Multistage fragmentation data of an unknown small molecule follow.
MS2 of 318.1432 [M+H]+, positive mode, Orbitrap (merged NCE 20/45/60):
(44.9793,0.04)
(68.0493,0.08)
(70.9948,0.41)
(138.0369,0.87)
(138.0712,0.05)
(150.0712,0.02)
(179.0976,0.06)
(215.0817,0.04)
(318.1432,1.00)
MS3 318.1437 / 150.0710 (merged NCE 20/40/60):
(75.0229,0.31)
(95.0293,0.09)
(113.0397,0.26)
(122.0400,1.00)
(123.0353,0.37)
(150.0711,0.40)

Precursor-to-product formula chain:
C17H21FN3S+, minus C8H12N2S gives C9H9FN+
Determine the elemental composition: C17H20FN3S. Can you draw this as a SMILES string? Fc1ccccc1N1CCN(Cc2csc(C3CC3)n2)CC1.
